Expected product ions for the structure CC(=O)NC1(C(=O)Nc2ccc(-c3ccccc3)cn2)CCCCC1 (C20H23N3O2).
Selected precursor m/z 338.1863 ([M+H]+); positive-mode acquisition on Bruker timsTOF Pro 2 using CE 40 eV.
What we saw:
81.0698 4 C6H9+
98.0969 100 C6H12N+
122.0969 4 C8H12N+
140.1073 15 C8H14NO+
154.0657 35 C11H8N+
171.0922 70 C11H11N2+
195.0921 46 C13H11N2+
197.0713 11 C12H9N2O+
261.1393 2 C18H17N2+
292.1807 3 C19H22N3+
320.1752 8 C20H22N3O+
Ion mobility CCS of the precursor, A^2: 187.3
